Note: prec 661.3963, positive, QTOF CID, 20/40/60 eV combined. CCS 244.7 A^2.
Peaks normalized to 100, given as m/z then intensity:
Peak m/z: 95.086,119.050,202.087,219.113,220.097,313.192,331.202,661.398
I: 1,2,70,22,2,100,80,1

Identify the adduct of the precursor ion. [2M+H]+. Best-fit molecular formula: C19H26N2O3. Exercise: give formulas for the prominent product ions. 331.202 C19H27N2O3+, 313.192 C19H25N2O2+, 202.087 C12H12NO2+. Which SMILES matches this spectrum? OC1(CNC(=O)c2cccc(CN3CCCC3=O)c2)CCCCC1. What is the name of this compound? N-[(1-hydroxycyclohexyl)methyl]-3-[(2-oxopyrrolidin-1-yl)methyl]benzamide.
